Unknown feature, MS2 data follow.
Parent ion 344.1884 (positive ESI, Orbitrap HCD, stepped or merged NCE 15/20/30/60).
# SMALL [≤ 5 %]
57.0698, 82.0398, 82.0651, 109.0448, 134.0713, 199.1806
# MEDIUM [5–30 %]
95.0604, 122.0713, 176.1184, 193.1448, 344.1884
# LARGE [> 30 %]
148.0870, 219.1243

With [M+H]+ as the ion type, we get M = 344.1884 - 1.0073 = 343.1811.
Taking C18H22FN5O from the 17 candidates at 5 ppm (+0.8 ppm error, RDBE 10).
Breaking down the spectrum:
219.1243 C11H15N4O+, loss of C7H8FN
193.1448 C10H17N4+, loss of C8H6FNO
176.1184 C10H14N3+, loss of C8H9FN2O
148.0870 C8H10N3+, loss of C10H13FN2O
122.0713 C6H8N3+, loss of C12H15FN2O
Record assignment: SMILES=Cc1ccc(N2CCCC(NC(=O)NCc3cccc(F)c3)C2)nn1; formula=C18H22FN5O
